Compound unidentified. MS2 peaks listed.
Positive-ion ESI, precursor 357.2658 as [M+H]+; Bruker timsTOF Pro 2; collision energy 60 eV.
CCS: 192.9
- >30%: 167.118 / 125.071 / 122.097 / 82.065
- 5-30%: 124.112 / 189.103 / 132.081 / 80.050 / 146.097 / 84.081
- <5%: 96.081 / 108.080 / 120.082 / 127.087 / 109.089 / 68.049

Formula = C21H32N4O
Smiles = CN(c1ccccc1)C1CCN(C(=O)NCC2CCN(C3CC3)C2)CC1
